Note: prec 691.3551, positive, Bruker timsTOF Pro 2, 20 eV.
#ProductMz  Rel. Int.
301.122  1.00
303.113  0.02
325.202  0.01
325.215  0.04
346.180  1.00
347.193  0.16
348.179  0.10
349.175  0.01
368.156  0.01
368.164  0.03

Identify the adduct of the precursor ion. [2M+H]+. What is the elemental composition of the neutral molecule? C15H27N3O4S. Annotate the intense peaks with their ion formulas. 346.180 C15H28N3O4S+.
